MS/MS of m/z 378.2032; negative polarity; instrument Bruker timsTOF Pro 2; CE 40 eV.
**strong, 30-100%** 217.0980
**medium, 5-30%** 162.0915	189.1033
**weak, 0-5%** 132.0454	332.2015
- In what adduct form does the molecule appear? [M+HCOO]-
- Neutral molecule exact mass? 333.2052
- Give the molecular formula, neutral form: C18H27N3O3
- Annotate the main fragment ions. 217.0980 C12H13N2O2-; 189.1033 C11H13N2O-; 162.0915 C10H12NO-
- Identify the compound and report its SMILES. CC(C)NC(=O)c1cccc(CNC(=O)N2CC(C)OC(C)C2)c1
- Compound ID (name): 2,6-dimethyl-N-({3-[(propan-2-yl)carbamoyl]phenyl}methyl)morpholine-4-carboxamide
